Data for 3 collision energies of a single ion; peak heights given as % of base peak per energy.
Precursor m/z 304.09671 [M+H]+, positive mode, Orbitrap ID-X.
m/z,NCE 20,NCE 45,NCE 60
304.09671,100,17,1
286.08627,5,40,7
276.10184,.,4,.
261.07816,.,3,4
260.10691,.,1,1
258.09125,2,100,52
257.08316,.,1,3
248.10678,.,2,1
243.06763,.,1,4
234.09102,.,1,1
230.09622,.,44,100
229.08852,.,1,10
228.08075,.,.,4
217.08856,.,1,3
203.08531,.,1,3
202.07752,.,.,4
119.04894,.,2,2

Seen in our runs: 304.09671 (C19H14NO3+) tops the low-energy scan, 230.09622 (C17H12N+) tops the high-energy scan.
fragments	286.08627 C19H12NO2+, 258.09125 C18H12NO+, 230.09622 C17H12N+
formula	C19H13NO3
smiles	Cc1ccc2cc(-c3nc4ccccc4cc3C(=O)O)oc2c1
